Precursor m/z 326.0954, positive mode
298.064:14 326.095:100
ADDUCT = [M+H]+
NEUTRAL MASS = 325.0885
FORMULA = C17H15N3O2S
FRAGMENTS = 298.064 C15H12N3O2S+
GROUPS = amide; benzene ring; thiophene
SMILES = c1cc(NC(=O)c2cccs2)cc(-c2ccc(OCC)nn2)c1
INSTRUMENT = Orbitrap ID-X
COLLISION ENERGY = NCE 20%
